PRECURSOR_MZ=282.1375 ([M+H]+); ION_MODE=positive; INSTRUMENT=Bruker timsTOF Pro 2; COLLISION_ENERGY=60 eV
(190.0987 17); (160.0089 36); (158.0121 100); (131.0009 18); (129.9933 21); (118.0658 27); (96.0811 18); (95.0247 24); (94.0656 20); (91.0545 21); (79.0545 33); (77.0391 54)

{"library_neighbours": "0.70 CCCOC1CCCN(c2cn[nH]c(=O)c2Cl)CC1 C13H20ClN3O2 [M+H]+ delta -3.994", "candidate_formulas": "C14H20ClN3O (+2.6 ppm), C7H14F3N9 (-7.8 ppm), C7H17ClFN9 (+8.1 ppm); 21 CHNOPSFCl formulas within 10 ppm", "formula": "C14H20ClN3O", "precursor_ion": "C14H21ClN3O+", "fragments": "158.0121 C5H5ClN3O+, 129.9933 C4H3ClN2O+, 95.0247 C4H3N2O+, 79.0545 C6H7+, 77.0391 C6H5+", "smiles": "N1(c2cnn(C(C)(C)C)c(=O)c2Cl)CCC(=C)CC1", "name": "2-tert-butyl-4-chloro-5-(4-methylidenepiperidin-1-yl)-2,3-dihydropyridazin-3-one"}
